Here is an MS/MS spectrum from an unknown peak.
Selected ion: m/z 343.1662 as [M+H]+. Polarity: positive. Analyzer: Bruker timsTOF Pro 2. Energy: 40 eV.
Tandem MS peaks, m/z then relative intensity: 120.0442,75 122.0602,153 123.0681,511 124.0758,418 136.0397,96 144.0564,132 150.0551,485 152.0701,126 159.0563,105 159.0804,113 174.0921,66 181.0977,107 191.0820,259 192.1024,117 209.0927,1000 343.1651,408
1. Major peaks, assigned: 209.0927 C10H13N2O3+; 191.0820 C10H11N2O2+; 150.0551 C8H8NO2+; 124.0758 C7H10NO+; 123.0681 C7H9NO+
2. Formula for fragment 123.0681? C7H9NO+
3. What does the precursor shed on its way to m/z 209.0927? C9H10O
4. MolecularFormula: C19H22N2O4
5. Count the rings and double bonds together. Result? 10
6. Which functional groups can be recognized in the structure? amide; alcohol; methoxy; benzene ring; pyridine; pyrrolidine
7. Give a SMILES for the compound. COc1cccc(C2CC(O)CN2C(=O)c2cc(C)nc(OC)c2)c1
